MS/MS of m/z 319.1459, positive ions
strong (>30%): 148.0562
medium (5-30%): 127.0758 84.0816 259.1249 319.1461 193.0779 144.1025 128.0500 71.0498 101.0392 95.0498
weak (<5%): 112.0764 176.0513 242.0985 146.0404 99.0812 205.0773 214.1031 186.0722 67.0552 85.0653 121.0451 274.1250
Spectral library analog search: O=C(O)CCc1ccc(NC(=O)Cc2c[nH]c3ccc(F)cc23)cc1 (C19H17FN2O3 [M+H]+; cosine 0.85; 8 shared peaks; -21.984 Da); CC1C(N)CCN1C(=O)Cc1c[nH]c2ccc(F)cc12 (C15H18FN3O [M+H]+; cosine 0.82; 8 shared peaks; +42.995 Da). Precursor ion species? [M+H]+. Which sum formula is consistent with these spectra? C17H19FN2O3. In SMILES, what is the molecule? COC(=O)C(C)(NC(=O)Cc1c[nH]c2cc(F)ccc12)C1CC1. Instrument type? Bruker timsTOF Pro 2. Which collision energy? stepped 20/40/60 eV. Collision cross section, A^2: 169.8.
